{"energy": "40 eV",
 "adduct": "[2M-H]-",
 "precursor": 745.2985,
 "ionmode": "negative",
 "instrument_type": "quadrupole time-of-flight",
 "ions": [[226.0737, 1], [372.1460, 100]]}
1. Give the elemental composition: C21H19N5O2
2. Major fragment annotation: 372.1460 C21H18N5O2-
3. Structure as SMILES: O=c1[nH]c(NC2CCCOc3ccccc32)nc2c1cnn2-c1ccccc1
4. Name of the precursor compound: 1-phenyl-6-[(2,3,4,5-tetrahydro-1-benzoxepin-5-yl)amino]-1H,4H,5H-pyrazolo[3,4-d]pyrimidin-4-one
